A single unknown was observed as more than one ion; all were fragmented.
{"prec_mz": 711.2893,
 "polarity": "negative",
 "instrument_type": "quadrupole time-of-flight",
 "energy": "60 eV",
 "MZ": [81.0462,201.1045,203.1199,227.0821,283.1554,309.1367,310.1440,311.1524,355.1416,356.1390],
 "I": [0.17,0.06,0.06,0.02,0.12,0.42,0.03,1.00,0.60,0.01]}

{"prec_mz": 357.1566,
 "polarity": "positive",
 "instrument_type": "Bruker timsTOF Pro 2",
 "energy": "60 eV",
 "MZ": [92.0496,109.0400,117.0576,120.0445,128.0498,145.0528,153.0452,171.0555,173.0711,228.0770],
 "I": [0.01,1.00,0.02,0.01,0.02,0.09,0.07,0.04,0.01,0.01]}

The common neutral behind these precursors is 356.1483 from 711.2893 as [2M-H]-, 356.1493 from 357.1566 as [M+H]+.
{"formula": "C18H20N4O4", "fragments": "from the [2M-H]- precursor, 355.1416 C18H19N4O4-; 311.1524 C17H19N4O2-; 309.1367 C17H17N4O2-; 203.1199 C12H15N2O-; 81.0462 C4H5N2-", "smiles": "Cn1cc(C(=O)Nc2cccc(C(=O)N3CCCCC3C(=O)O)c2)cn1", "name": "1-[3-(1-methyl-1H-pyrazole-4-amido)benzoyl]piperidine-2-carboxylic acid"}
